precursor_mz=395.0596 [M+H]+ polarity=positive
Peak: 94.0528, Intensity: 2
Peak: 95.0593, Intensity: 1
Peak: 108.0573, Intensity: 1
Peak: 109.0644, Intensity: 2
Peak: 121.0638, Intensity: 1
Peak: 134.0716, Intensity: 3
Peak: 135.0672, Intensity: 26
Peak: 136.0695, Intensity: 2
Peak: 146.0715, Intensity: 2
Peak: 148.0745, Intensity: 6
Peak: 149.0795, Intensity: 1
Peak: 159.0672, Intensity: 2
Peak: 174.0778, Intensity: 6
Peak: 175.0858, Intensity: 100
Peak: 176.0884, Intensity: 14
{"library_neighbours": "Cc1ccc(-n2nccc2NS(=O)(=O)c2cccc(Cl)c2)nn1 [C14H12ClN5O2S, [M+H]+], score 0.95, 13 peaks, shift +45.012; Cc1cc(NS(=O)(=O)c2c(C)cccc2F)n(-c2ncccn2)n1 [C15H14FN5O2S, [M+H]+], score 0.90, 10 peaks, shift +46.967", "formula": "C14H14N6O4S2", "fragments": "174.0778 C8H8N5+", "smiles": "Cc1ccc(-n2nccc2NS(=O)(=O)c2cccc(S(N)(=O)=O)c2)nn1", "instrument": "Bruker timsTOF Pro 2", "collision_energy": "40 eV", "ccs": "177.4"}
